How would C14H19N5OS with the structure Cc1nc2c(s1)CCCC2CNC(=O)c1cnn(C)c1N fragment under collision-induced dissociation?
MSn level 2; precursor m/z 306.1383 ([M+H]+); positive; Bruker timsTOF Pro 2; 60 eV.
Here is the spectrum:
166.069  9 = C9H12NS+ / 154.068  2 = C8H12NS+ / 126.043  3 / 125.048  16 / 124.051  100 = C5H6N3O+ / 98.072  2 = C4H8N3+ / 97.011  4 = C5H5S+ / 91.054  11 / 81.070  2 / 68.050  3 = C4H6N+
